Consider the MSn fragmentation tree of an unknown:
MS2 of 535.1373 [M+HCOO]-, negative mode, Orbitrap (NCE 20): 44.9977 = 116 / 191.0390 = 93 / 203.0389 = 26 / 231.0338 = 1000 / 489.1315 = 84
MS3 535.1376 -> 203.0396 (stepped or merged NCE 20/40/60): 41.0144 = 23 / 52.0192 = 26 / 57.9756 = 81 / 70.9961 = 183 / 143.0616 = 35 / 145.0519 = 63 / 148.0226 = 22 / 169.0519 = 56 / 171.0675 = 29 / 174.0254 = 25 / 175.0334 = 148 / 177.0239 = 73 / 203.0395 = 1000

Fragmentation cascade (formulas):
C26H21F2N6O3S- -(C17H14F2N2O3)-> C9H7N4S-
Question: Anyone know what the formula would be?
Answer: C25H20F2N6OS
Question: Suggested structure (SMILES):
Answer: Cn1c(SCC(=O)N2N=C(c3ccc(F)cc3)CC2c2ccc(F)cc2)nnc1-c1ccncc1
